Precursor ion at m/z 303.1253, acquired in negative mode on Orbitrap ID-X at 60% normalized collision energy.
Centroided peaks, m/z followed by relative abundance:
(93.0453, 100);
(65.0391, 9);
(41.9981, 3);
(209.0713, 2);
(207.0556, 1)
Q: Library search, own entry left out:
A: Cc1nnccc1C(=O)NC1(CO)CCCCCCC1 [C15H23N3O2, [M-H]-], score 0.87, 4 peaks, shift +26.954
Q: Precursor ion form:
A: [M-H]-
Q: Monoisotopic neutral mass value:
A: 304.1324
Q: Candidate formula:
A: C18H16N4O
Q: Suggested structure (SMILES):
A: Cc1nnccc1C(=O)Nc1ccc(Cc2ccncc2)cc1
